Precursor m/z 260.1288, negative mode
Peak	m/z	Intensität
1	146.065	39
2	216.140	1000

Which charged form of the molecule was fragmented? [M-H]-. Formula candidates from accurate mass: C15H19NO3 (-1.6 ppm), C8H19N7OS (-4.2 ppm), C12H20FNO4 (-6.0 ppm); 10 CHNOPSFCl formulas within 10 ppm. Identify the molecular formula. C15H19NO3. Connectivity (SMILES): CCN(CC1CC1)C(=O)c1cccc(CC(=O)O)c1. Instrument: Bruker timsTOF Pro 2. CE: 20 eV. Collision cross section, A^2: 243.2.
